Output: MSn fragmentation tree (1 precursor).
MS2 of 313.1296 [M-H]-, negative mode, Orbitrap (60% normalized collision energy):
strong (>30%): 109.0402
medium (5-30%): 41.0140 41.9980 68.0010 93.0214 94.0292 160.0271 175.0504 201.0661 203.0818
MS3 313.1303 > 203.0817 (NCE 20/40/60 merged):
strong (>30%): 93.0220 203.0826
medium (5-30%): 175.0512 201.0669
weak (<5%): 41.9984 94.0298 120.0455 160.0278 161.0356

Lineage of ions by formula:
C16H17N4O3- -(C5H6N2O)-> C11H11N2O2-
1. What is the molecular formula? C16H18N4O3
2. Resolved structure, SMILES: O=C(c1cncc(O)c1)N1CCCCC1c1noc(C2CC2)n1
